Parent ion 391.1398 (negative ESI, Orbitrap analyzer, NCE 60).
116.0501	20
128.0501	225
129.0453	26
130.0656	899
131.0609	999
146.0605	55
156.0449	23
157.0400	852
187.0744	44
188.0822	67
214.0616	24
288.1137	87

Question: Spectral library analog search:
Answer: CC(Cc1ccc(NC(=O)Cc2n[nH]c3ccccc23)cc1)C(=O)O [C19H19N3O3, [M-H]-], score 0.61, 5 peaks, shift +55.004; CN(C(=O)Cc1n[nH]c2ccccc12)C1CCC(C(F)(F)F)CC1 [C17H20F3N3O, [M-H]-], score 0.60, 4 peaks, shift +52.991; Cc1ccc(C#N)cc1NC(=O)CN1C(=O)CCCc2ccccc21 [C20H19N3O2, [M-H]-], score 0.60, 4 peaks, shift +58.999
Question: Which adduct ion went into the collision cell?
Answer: [M+HCOO]-
Question: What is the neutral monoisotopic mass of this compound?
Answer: 346.1430
Question: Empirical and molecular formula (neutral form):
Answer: C20H18N4O2
Question: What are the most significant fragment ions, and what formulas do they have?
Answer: 288.1137 C18H14N3O-, 157.0400 C9H5N2O-, 131.0609 C8H7N2-, 130.0656 C9H8N-, 128.0501 C9H6N-
Question: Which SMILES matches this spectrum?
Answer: C(=O)(Cc1c[nH]c2ccccc12)Nc1ccc2[nH]c(C(=O)NC)cc2c1
